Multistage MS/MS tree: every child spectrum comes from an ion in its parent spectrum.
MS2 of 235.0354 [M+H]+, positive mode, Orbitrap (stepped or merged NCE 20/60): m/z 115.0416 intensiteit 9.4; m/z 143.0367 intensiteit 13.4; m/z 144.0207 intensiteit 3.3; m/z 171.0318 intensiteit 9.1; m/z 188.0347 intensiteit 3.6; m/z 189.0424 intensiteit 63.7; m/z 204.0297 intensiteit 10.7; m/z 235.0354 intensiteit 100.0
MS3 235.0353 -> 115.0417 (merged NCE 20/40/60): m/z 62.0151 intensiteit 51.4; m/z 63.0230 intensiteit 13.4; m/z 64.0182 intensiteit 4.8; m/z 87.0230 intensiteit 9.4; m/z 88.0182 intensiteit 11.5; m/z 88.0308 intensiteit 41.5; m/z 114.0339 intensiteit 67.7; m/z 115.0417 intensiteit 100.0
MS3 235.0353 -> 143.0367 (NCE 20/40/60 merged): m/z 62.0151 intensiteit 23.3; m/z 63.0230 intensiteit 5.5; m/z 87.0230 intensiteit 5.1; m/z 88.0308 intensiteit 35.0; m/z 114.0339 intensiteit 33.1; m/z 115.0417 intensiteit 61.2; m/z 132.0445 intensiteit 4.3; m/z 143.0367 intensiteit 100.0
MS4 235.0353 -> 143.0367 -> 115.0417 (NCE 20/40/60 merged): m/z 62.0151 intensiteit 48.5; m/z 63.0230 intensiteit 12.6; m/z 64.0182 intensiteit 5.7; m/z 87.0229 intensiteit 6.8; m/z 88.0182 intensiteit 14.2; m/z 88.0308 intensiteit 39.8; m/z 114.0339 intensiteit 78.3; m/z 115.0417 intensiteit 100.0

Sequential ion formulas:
C10H7N2O5+ -(C2H2NO5)-> C8H5N+
C10H7N2O5+ -(CH2NO4)-> C9H5NO+ -(CO)-> C8H5N+
Q: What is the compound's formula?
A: C10H6N2O5
Q: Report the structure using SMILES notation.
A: [nH]1cc(C(=O)O)c(=O)c2cccc([N+](=O)[O-])c12
